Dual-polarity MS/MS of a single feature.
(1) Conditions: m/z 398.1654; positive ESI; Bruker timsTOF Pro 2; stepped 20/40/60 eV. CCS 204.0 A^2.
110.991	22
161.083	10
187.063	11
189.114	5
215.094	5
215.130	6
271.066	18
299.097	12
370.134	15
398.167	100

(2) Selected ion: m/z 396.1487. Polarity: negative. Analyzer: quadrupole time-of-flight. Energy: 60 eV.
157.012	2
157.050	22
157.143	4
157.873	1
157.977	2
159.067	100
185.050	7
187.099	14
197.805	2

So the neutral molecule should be 397.1581 from 398.1654 as [M+H]+, 397.1560 from 396.1487 as [M-H]-.
formula	C20H23N5O2S
fragments	from the [M+H]+ precursor, 370.134 C18H20N5O2S+, 215.130 C12H15N4+, 187.063 C9H7N4O+, 161.083 C8H9N4+, 110.991 C5H3OS+
smiles	CC(C)C(NC(=O)c1cccs1)C(=O)Nc1ccc2nnc(C3CCC3)n2c1
name	N-{3-cyclobutyl-[1,2,4]triazolo[4,3-a]pyridin-6-yl}-3-methyl-2-[(thiophen-2-yl)formamido]butanamide
